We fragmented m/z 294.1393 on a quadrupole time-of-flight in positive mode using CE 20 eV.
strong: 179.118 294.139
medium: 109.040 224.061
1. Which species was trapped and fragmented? [M+H]+
2. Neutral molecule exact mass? 293.1310
3. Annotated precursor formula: C13H20N5OS+
4. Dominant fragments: 224.061 C8H10N5OS+, 179.118 C10H15N2O+, 109.040 C5H5N2O+
5. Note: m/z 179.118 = C10H15N2O+
6. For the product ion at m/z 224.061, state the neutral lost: C5H10
7. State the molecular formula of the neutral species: C13H19N5OS
8. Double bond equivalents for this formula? 7
9. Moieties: amide, pyrazole
10. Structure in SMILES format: CCC(CC)n1nc(C(=O)Nc2nnc(C)s2)cc1C
